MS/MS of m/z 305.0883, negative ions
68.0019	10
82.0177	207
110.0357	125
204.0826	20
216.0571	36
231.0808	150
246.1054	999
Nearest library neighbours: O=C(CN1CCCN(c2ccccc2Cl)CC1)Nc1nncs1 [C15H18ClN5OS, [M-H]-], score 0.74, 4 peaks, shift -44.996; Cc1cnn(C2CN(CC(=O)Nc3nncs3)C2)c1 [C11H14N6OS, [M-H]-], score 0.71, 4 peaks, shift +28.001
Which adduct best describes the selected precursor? [M-H]-
What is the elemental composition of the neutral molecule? C14H15FN4OS
Give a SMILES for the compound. c1c(F)ccc2c1CCN(CC(=O)Nc1nncs1)C2C
Instrument: Bruker timsTOF Pro 2
CE: 40 eV
CCS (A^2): 171.6
